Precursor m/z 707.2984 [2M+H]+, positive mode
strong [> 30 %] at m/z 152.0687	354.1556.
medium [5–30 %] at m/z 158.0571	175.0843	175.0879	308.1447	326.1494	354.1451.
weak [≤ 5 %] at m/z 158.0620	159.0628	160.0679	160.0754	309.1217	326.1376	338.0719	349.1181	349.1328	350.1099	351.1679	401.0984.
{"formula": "C16H18F3N5O", "smiles": "Cc1cccc(-n2cc(C(=O)N3CC(N)CCC3C(F)(F)F)nn2)c1", "instrument": "Bruker timsTOF Pro 2", "collision_energy": "40 eV", "ccs": "252.3"}
